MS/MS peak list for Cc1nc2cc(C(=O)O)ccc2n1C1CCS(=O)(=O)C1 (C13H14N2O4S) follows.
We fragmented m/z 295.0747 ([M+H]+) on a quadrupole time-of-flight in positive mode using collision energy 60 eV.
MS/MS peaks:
m/z,Height,annotation
92.0500,100,
104.0501,11,
131.0612,86,C8H7N2+
133.0769,60,C8H9N2+
157.0768,12,C10H9N2+
159.0560,17,C9H7N2O+
177.0669,44,C9H9N2O2+
203.0825,16,C11H11N2O2+
